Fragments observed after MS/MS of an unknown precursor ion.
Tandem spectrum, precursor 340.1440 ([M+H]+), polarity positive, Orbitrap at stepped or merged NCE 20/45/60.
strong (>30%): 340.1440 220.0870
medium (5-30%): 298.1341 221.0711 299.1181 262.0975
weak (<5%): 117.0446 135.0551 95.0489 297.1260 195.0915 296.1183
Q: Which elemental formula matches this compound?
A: C22H17N3O
Q: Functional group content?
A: amide; benzene ring
Q: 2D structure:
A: CC(=O)Nc1ccc2nc(-c3ccccc3)c(-c3ccccc3)nc2c1
Q: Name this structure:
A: N-(2,3-diphenyl-6-quinoxalinyl)acetamide
